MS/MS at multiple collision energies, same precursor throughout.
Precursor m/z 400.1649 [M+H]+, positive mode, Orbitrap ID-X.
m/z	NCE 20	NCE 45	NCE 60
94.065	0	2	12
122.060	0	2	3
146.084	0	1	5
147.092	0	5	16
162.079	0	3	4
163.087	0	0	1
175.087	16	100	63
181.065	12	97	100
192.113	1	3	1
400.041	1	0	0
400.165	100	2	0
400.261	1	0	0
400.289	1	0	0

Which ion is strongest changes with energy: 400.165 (C24H22N3O3+) at the low end, 181.065 (C13H9O+) at the high end.
Elemental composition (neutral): C24H21N3O3
Structural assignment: c1ccc(-c2cn(C)c(CCNC(=O)C3c4ccccc4Oc4ccccc43)n2)o1
